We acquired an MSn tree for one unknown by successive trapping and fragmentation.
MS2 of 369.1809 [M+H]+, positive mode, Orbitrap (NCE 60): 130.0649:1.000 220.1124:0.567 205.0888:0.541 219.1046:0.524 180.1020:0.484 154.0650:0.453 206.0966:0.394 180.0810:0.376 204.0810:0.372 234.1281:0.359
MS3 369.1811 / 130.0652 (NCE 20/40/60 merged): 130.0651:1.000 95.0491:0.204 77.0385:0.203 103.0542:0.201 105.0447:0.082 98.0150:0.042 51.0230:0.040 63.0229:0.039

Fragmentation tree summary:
C21H25N2O4+, minus C12H17NO4 gives C9H8N+
{"formula": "C21H24N2O4", "smiles": "CC=C1C[N+](C)([O-])C2Cc3c([nH]c4ccccc34)C(=O)CC1C2C(=O)OC"}
